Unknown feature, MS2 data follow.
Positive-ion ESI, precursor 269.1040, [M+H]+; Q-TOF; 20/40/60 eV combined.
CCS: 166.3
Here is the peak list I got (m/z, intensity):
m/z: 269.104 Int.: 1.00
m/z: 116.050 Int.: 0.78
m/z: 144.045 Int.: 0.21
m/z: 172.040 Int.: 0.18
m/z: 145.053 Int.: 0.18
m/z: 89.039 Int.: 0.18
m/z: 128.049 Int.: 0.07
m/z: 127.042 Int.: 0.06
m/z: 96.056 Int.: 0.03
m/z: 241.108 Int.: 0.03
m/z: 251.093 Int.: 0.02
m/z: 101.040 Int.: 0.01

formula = C14H12N4O2
smiles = Cn1cc(NC(=O)c2cc(O)nc3ccccc23)cn1
